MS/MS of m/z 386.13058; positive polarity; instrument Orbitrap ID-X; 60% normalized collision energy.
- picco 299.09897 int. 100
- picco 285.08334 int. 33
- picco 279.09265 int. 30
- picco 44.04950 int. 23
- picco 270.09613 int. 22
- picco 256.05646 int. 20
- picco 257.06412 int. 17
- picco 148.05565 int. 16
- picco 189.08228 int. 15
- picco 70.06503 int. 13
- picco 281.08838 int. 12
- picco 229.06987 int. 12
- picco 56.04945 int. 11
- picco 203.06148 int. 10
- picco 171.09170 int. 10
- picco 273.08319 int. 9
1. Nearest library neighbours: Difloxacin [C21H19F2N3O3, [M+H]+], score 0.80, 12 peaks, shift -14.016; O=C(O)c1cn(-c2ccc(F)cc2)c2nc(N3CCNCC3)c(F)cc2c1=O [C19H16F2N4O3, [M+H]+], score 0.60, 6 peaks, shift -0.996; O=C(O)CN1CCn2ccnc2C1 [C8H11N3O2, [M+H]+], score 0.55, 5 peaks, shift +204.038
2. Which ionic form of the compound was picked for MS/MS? [M+H]+
3. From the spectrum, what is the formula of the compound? C20H17F2N3O3
4. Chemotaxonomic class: Organoheterocyclic compounds > Quinolines and derivatives > Phenylquinolines
5. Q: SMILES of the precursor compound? O=c1c(C(=O)O)cn(-c2ccc(F)cc2)c2cc(N3CCNCC3)c(F)cc12
6. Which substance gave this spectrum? Sarafloxacin
